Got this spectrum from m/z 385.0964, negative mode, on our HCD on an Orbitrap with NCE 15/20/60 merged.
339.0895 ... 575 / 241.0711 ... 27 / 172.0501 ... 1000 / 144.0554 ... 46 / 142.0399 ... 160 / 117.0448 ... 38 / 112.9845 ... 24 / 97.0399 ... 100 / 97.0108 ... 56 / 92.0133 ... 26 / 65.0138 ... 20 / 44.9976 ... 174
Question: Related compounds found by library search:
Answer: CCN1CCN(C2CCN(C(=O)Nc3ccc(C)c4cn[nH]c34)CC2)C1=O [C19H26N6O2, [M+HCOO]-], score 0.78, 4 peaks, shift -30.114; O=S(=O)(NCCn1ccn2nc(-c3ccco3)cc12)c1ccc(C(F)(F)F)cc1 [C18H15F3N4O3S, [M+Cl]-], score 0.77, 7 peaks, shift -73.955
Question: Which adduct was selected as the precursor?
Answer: [M+HCOO]-
Question: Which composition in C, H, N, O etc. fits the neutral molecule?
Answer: C17H16N4O2S
Question: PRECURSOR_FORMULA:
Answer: C18H17N4O4S-
Question: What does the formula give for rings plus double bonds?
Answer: 12
Question: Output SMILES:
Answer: C(Cn1ccn2nc(-c3ccco3)cc12)NC(=O)c1cc(C)cs1
